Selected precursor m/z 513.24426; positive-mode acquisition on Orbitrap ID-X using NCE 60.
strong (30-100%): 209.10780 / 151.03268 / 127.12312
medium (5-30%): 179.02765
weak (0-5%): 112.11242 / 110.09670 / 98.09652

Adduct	[M+H]+
Neutral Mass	512.2358
Formula	C29H32N6OS
Fragments	209.10780 C14H13N2+; 151.03268 C7H7N2S+; 127.12312 C7H15N2+
Smiles	Cc1cc(-c2ccc3c(c2)CCC3N2CC3(CCN(C(=O)Cc4cn5cc(C)sc5n4)CC3)C2)ncn1
